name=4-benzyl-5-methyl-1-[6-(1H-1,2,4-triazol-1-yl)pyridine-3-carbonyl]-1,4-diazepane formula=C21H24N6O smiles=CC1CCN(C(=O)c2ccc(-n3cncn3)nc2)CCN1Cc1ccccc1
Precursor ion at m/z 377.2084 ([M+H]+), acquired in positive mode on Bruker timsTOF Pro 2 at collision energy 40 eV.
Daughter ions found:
| m/z | rel. int. | ion |
|---|---|---|
| 91.055 | 100 | C7H7+ |
| 112.100 | 2 | C6H12N2+ |
| 173.047 | 20 | C8H5N4O+ |
| 216.089 | 4 | C10H10N5O+ |
